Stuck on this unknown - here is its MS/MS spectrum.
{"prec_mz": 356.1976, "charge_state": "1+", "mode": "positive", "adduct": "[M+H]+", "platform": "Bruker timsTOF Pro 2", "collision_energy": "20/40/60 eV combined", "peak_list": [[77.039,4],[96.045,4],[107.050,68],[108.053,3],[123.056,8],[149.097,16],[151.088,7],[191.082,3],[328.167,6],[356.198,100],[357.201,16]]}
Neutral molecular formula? C20H25N3O3
Enter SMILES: CCCOc1ccc(CNC(=O)Cn2cnc(C3CCC3)cc2=O)cc1
Library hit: 2-(4-cyclobutyl-6-oxo-1,6-dihydropyrimidin-1-yl)-N-[(4-propoxyphenyl)methyl]acetamide
